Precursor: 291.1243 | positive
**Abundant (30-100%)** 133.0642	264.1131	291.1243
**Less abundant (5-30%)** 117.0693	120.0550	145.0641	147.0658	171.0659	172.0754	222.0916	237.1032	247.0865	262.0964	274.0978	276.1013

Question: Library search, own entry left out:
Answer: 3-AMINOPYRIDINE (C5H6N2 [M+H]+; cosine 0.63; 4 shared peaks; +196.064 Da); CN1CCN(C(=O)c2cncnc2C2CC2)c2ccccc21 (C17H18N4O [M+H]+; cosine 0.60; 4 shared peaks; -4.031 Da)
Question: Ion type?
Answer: [M+H-H2O]+
Question: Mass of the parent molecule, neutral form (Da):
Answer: 308.1273
Question: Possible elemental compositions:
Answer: C17H16N4O2 (+0.9 ppm), C11H21ClF4N2O (-0.9 ppm), C9H17F5N4O2 (+1.4 ppm), C9H20N6O4S (+3.0 ppm); 17 CHNOPSFCl formulas within 5 ppm
Question: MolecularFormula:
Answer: C17H16N4O2
Question: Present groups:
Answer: alcohol; benzene ring; pyridine; pyrimidine
Question: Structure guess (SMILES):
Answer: OC(CNc1ncnc2ncccc12)c1ccc2c(c1)CCO2
Question: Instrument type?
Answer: Orbitrap ID-X
Question: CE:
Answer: NCE 45
